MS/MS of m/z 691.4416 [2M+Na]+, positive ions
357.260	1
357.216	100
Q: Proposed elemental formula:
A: C19H30N2O3
Q: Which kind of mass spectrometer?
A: Bruker timsTOF Pro 2
Q: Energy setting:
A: 60 eV
Q: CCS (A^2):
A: 253.9
